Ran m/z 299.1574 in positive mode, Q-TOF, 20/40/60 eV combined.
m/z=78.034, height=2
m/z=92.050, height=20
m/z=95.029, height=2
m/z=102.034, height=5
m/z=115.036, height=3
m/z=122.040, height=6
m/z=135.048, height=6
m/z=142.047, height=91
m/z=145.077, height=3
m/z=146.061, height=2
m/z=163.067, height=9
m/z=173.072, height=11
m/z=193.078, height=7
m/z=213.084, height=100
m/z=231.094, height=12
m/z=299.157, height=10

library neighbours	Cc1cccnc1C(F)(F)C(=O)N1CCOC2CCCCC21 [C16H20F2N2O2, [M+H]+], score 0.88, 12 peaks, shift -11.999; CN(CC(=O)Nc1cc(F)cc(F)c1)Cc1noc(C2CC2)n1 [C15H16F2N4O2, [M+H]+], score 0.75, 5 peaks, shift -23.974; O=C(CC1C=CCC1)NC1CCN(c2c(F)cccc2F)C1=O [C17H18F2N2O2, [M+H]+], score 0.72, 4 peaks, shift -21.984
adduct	[M+H]+
candidate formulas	C10H18N8O3 (-0.2 ppm), C15H20F2N2O2 (+2.8 ppm), C10H18F4N6 (-9.3 ppm); 25 CHNOPSFCl formulas within 10 ppm
formula	C15H20F2N2O2
fragments	231.094 C10H13F2N2O2+, 213.084 C10H11F2N2O+, 193.078 C10H10FN2O+, 163.067 C9H8FN2+, 142.047 C7H6F2N+, 135.048 C8H6FN+, 122.040 C7H5FN+, 92.050 C6H6N+
rdbe	6
smiles	CCC1(C)COCCN1C(=O)C(F)(F)c1ncccc1C
